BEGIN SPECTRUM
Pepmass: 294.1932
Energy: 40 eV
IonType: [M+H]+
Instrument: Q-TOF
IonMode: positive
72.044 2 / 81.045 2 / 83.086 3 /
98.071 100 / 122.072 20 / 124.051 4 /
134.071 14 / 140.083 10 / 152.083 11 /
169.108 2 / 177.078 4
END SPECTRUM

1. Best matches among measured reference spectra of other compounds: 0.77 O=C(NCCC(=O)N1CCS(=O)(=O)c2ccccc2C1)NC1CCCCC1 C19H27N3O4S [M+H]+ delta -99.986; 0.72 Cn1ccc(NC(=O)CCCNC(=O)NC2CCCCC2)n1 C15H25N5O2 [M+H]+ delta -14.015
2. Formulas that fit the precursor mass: C11H24FN5O3 (-1.3 ppm), C14H23N5O2 (+2.6 ppm), C9H24ClN9 (+5.5 ppm), C11H27N5O2S (-8.9 ppm); 9 CHNOPSFCl formulas within 10 ppm
3. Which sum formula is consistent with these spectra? C14H23N5O2
4. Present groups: amide, urea, pyrazole
5. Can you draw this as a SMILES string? Cn1ccc(NC(=O)CCNC(=O)NC2CCCCC2)n1
